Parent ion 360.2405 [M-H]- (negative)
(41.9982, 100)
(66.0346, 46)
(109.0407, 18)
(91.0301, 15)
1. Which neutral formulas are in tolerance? C19H31N5O2 (0.0 ppm), C14H31F4N5O (+3.6 ppm), C18H35NO6 (+3.7 ppm); 7 CHNOPSFCl formulas within 5 ppm
2. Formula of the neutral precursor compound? C19H31N5O2
3. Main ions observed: 109.0407 C5H5N2O-; 66.0346 C4H4N-; 41.9982 CNO-
4. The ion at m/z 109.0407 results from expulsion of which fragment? C14H25N3O
5. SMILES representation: [nH]1c(C(N)=O)ccc1C(=O)NCCC1CCN(C2CCN(C)CC2)CC1
6. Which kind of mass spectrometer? Orbitrap ID-X
7. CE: NCE 60
